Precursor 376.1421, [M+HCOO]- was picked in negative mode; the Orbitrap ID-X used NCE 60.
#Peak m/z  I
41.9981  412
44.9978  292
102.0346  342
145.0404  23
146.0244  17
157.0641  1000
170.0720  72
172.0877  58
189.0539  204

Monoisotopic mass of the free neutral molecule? 331.1433
Annotated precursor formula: C20H18N5O3-
Which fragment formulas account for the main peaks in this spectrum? 157.0641 C9H7N3-, 102.0346 C7H4N-, 41.9981 CNO-
What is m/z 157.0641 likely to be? C9H7N3-
Product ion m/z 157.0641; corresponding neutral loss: C11H11N2O3
What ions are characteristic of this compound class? 41.9981 = cyanate
Give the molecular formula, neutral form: C19H17N5O
RDBE: 14
List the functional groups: amide; nitrile; benzene ring
What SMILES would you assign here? Cn1c(CCNC(=O)c2cccc(C#N)c2)nnc1-c1ccccc1
